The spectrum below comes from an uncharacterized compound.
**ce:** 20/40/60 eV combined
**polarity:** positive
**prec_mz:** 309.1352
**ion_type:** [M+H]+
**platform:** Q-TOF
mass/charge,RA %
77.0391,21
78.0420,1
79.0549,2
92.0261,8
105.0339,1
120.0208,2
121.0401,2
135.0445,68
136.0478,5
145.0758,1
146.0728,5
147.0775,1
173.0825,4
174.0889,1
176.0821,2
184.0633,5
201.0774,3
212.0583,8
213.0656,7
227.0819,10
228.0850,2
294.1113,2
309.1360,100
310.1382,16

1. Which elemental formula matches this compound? C17H16N4O2
2. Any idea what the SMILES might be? c1(C)cnn(-c2ccncc2NC(=O)c2ccccc2OC)c1
